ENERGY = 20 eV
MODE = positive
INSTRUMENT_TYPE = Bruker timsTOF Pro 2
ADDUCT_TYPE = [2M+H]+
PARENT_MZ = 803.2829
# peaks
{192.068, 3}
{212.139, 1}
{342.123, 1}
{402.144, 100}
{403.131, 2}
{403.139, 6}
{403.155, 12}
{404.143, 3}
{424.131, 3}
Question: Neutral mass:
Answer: 401.1376
Question: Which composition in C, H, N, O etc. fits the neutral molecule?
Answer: C23H19N3O4
Question: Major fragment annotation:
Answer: 402.144 C23H20N3O4+; 192.068 C13H8N2+
Question: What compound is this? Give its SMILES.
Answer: O=C(Nc1ccc(-c2nc3ccccc3o2)cc1)C1CCCN1C(=O)c1ccco1
